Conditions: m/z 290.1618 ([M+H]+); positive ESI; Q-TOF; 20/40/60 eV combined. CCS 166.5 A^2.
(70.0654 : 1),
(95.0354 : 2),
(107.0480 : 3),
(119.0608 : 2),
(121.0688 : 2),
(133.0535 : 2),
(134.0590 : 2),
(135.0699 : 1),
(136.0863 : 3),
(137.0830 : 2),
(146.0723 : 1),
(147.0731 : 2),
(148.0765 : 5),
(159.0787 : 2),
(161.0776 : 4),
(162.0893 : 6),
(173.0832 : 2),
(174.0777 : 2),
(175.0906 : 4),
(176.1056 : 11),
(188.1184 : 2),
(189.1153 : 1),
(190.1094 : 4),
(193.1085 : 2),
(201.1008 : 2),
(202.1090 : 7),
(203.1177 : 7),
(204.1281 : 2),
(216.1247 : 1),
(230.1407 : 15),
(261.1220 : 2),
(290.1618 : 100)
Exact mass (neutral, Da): 289.1539. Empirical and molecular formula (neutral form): C14H19N5O2. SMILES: CCCc1cc(N2CCCC2C(=O)OC)n2ncnc2n1.
